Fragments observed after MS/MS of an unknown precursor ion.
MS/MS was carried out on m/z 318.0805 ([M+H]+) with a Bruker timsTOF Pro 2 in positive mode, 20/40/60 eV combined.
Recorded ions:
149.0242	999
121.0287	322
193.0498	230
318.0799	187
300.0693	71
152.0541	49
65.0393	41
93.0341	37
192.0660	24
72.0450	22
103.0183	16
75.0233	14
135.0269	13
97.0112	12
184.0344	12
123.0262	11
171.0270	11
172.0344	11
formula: C16H15NO4S
smiles: O=C(O)c1cccc(C(=O)N2CCOC(c3ccsc3)C2)c1
name: 3-[2-(thiophen-3-yl)morpholine-4-carbonyl]benzoic acid
